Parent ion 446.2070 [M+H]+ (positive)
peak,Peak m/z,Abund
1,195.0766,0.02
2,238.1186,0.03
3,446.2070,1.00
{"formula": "C26H27N3O4", "precursor_ion": "C26H28N3O4+", "smiles": "COc1cn2c(cc1=O)C(=O)N(CCNC(=O)CC(c1ccccc1)c1ccccc1)CC2", "instrument": "Orbitrap ID-X", "collision_energy": "NCE 20%"}
